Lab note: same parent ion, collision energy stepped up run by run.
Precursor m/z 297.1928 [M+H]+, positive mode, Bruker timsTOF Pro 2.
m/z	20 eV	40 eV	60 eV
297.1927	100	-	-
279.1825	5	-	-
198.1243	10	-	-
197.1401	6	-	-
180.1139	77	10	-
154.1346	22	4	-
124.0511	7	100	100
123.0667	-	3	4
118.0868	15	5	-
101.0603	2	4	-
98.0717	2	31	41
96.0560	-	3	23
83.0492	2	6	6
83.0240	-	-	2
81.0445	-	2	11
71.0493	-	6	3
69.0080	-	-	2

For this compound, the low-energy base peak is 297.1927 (C14H25N4O3+) and the high-energy base peak is 124.0511 (C5H6N3O+).
fragments: 180.1139 C9H14N3O+, 154.1346 C8H16N3+, 124.0511 C5H6N3O+, 118.0868 C5H12NO2+, 98.0717 C4H8N3+, 96.0560 C4H6N3+, 81.0445 C4H5N2+
formula: C14H24N4O3
smiles: CCC(C)n1nc(NC(=O)NC2(CO)CCOC2)cc1C
